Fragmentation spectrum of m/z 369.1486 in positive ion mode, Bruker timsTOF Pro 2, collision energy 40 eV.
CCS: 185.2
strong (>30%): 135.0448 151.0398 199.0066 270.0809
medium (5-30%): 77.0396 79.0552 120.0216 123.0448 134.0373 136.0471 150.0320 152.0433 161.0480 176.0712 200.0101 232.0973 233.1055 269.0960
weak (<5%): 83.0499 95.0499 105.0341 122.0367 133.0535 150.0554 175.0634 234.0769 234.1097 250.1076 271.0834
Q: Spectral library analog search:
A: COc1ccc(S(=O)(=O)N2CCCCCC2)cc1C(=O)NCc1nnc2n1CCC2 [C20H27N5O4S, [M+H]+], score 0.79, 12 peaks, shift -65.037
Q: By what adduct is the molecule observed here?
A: [M+H]+
Q: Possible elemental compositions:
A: C17H24N2O5S (+2.0 ppm), C15H18F6N4 (-6.1 ppm), C10H24F3N4O5P (-6.3 ppm), C18H25O6P (+6.7 ppm), C10H16F4N10O (-8.5 ppm); 98 CHNOPSFCl formulas within 10 ppm
Q: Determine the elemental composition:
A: C17H24N2O5S
Q: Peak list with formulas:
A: 270.0809 C12H16NO4S+, 199.0066 C8H7O4S+, 135.0448 C8H7O2+, 134.0373 C8H6O2+, 77.0396 C6H5+
Q: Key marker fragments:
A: 135.0448 = methylenedioxybenzyl or methoxybenzoyl; 105.0341 = benzoyl; 77.0396 = phenyl
Q: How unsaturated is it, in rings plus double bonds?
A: 7
Q: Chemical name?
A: N,N-diethyl-4-methoxy-3-{3-oxa-6-azabicyclo[3.1.1]heptane-6-carbonyl}benzene-1-sulfonamide
Q: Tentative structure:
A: CCN(CC)S(=O)(=O)c1ccc(OC)c(C(=O)N2C3COCC2C3)c1
